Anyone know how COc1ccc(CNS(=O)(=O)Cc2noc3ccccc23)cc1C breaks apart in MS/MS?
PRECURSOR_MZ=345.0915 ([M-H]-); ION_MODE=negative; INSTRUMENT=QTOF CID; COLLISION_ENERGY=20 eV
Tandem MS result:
strong (>30%): 281.130 238.099 253.123
medium (5-30%): 345.091 [C17H17N2O4S-] 118.030 [C7H4NO-]
weak (<5%): 134.061 [C8H8NO-] 118.040 132.045 [C8H6NO-] 117.033 [C8H5O-] 237.092 148.039 254.119
Collision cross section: 182.4
